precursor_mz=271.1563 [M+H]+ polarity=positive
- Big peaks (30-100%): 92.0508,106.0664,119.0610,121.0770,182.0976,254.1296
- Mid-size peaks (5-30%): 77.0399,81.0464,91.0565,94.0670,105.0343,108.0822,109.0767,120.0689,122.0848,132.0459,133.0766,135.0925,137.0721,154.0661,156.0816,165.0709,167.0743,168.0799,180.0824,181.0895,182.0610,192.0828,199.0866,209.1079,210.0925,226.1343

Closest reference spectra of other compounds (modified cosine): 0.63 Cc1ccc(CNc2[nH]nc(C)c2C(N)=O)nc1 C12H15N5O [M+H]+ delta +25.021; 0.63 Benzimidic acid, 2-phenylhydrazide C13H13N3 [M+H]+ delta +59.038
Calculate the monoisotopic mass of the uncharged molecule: 270.1481
Predicted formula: C15H18N4O
Label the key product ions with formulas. 254.1296 C15H16N3O+; 226.1343 C14H16N3+; 156.0816 C11H10N+; 135.0925 C8H11N2+; 121.0770 C7H9N2+; 119.0610 C7H7N2+; 106.0664 C7H8N+; 92.0508 C6H6N+
Q: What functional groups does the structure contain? amide; primary amine; benzene ring; imidazole
Give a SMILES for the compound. NCc1cccc(NC(=O)C2CCc3cncn3C2)c1
MS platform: Bruker timsTOF Pro 2
Energy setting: 40 eV
Collision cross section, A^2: 172.4
